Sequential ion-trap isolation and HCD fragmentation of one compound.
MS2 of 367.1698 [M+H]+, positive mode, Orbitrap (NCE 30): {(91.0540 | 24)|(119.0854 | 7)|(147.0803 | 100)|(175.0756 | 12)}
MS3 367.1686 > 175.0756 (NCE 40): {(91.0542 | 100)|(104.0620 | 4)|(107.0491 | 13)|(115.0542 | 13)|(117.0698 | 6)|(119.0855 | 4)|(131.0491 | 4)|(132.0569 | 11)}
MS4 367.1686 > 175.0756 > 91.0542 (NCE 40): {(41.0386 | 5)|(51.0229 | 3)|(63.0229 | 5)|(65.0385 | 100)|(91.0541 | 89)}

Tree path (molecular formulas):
C18H27N2O4S+ -(C7H16N2O2S)-> C11H11O2+ -(C4H4O2)-> C7H7+
Question: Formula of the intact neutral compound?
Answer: C18H26N2O4S
Question: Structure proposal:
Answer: c1ccc(OC)c(C2(C(=O)NC3CCN(S(=O)(=O)CC)CC3)CC2)c1
